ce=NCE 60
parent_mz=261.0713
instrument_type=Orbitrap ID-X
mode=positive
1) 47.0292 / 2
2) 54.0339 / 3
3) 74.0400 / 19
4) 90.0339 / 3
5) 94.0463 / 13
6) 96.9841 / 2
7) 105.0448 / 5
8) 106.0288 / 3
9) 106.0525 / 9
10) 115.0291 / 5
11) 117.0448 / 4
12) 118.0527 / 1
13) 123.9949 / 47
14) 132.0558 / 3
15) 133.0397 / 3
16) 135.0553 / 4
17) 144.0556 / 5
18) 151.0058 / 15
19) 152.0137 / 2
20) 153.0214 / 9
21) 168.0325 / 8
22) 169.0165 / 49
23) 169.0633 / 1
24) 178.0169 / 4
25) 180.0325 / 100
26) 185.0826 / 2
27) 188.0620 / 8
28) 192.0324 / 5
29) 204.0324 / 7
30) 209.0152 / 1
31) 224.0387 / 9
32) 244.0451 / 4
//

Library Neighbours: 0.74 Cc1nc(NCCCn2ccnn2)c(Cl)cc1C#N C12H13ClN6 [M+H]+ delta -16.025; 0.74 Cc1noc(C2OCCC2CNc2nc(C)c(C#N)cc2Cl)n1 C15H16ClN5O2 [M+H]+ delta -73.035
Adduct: [M+H]+
Neutral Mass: 260.0640
Formula: C10H11ClF2N4
Precursor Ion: C10H12ClF2N4+
Rdbe: 6
Groups: primary amine; nitrile; pyridine; aryl chloride
Smiles: Cc1nc(NCC(F)(F)CN)c(Cl)cc1C#N
